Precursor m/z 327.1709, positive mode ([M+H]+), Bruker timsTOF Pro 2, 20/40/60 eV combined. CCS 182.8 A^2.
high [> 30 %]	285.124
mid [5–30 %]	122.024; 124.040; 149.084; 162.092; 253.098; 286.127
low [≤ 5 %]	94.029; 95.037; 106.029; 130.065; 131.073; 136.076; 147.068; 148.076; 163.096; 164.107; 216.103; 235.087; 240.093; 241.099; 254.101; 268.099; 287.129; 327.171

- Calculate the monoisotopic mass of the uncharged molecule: 326.1630
- Elemental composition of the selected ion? C19H23N2O3+
- Peak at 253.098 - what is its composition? C15H13N2O2+
- Observed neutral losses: C3H6 (propene) to 285.124
- Molecular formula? C19H22N2O3
- Substructure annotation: amide, methoxy, benzene ring, pyridine
- Structural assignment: COc1ccc2c(c1)CCCN2C(=O)c1ccc(OC(C)C)nc1
